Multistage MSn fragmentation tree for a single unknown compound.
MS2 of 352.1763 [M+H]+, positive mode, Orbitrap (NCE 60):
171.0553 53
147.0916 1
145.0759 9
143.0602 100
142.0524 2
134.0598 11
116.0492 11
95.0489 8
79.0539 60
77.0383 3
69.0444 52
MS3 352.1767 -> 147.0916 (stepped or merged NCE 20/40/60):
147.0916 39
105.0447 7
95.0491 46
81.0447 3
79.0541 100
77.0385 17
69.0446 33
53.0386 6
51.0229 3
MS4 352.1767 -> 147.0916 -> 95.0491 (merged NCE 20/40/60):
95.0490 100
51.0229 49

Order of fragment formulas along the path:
C19H22N5O2+ -(C10H11N3O2)-> C9H11N2+
Deduce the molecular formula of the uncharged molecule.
C19H21N5O2
Inferred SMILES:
O=C(NC1CC(Cn2cccn2)CC1O)c1cccc(-c2ccn[nH]2)c1
